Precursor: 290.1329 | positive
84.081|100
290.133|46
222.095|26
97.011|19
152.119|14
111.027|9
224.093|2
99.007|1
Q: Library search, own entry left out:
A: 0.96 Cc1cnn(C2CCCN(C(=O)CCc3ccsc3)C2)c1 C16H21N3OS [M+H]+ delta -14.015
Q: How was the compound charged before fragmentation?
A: [M+H]+
Q: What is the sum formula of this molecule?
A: C15H19N3OS
Q: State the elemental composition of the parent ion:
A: C15H20N3OS+
Q: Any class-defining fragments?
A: 84.081 = tetrahydropyridinium (piperidine type)
Q: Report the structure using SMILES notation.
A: O=C(CCc1ccsc1)N1CCCC(n2cccn2)C1
Q: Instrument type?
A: Bruker timsTOF Pro 2
Q: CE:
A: 20/40/60 eV combined
Q: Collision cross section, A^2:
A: 158.4
